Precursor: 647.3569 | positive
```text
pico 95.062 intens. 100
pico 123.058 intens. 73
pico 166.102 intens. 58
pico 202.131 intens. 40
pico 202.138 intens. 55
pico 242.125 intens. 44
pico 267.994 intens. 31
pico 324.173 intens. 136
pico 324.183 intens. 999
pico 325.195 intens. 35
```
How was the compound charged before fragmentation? [2M+H]+. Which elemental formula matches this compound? C18H21N5O. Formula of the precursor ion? C36H43N10O2+. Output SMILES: Cc1cnn(CC(=O)N2CCCN(c3ccc(C#N)cc3)CC2)c1. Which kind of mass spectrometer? Bruker timsTOF Pro 2. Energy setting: 20/40/60 eV combined.
